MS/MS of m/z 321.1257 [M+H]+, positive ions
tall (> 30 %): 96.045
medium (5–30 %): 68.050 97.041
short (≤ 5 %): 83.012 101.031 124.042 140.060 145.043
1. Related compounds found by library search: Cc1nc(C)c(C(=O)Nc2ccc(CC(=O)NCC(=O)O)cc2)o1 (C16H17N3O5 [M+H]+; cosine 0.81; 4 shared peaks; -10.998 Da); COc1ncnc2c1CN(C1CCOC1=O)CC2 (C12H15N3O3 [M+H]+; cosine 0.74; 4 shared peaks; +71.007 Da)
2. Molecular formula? C16H17FN2O4
3. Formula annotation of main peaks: 83.012 C4H3O2+; 68.050 C4H6N+
4. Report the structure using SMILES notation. COC(=O)C(Cc1ccc(F)cc1)NC(=O)c1oc(C)nc1C
5. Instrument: Bruker timsTOF Pro 2
6. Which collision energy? 60 eV
7. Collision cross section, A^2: 166.9
